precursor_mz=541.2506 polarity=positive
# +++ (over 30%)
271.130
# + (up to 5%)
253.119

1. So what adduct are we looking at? [2M+H]+
2. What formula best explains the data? C12H18N2O5
3. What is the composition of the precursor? C24H37N4O10+
4. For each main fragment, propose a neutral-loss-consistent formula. 271.130 C12H19N2O5+
5. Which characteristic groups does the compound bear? carboxylic acid; amide; lactam; morpholine
6. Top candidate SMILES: CN1CC(C(=O)N2CCOC(CC(=O)O)C2)CC1=O
7. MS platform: Bruker timsTOF Pro 2
8. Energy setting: 20 eV
9. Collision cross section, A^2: 219.0
